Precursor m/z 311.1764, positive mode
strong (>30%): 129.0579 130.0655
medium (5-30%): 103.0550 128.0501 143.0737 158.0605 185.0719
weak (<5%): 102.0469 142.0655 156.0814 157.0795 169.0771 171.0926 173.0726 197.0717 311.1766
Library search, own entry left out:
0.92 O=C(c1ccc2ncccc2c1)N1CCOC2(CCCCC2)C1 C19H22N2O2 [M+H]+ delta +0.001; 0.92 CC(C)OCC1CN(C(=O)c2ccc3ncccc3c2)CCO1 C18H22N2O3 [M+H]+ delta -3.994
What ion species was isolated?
[M+H]+
Possible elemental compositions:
C19H22N2O2 (+3.2 ppm), C9H20F2N8O2 (+4.5 ppm), C9H26N8S2 (-9.9 ppm); 26 CHNOPSFCl formulas within 10 ppm
Formula:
C19H22N2O2
Can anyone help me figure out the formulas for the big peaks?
185.0719 C11H9N2O+, 158.0605 C10H8NO+, 130.0655 C9H8N+, 129.0579 C9H7N+, 128.0501 C9H6N+
Substructure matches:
amide; benzene ring; pyridine; morpholine
SMILES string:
O=C(c1ccc2cnccc2c1)N1CCOC2(CCCCC2)C1
Substance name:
4-(isoquinoline-6-carbonyl)-1-oxa-4-azaspiro[5.5]undecane
Instrument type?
Bruker timsTOF Pro 2
Energy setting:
60 eV
CCS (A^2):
182.7
